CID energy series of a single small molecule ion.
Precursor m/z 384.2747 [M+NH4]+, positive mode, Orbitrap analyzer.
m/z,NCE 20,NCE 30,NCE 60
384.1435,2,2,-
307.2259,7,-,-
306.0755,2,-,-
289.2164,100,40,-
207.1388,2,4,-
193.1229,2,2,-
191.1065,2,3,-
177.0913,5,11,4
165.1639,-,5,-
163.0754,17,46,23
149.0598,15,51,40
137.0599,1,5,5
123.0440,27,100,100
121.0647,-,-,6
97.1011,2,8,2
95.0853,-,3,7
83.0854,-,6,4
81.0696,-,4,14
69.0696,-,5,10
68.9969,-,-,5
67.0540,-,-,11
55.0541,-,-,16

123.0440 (C7H7O2+) becomes the base peak at high energy, while 289.2164 (C19H29O2+) holds that role at low energy.
For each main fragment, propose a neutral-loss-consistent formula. 289.2164 C19H29O2+; 177.0913 C11H13O2+; 163.0754 C10H11O2+; 149.0598 C9H9O2+; 123.0440 C7H7O2+; 81.0696 C6H9+; 69.0696 C5H9+; 67.0540 C5H7+
Neutral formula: C21H34O5
Output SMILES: CC(=O)OC(CCCCCCCCCC(C)O)Cc1cc(O)cc(O)c1
Proposed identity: [(2R,12S)-1-(3,5-dihydroxyphenyl)-12-hydroxytridecan-2-yl] acetate
